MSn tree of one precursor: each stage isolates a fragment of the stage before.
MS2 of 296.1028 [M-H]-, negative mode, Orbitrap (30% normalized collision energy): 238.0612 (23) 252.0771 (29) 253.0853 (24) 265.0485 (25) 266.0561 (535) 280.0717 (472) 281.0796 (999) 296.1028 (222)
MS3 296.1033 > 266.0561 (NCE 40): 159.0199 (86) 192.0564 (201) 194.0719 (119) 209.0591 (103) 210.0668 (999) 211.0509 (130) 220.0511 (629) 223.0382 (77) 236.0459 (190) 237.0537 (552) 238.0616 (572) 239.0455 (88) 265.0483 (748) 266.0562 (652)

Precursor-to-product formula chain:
C16H14N3O3- -(C2H6)-> C14H8N3O3-
{"formula": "C16H15N3O3", "smiles": "COc1cc2ncnc(Nc3cccc(O)c3)c2cc1OC", "name": "whi-p180"}
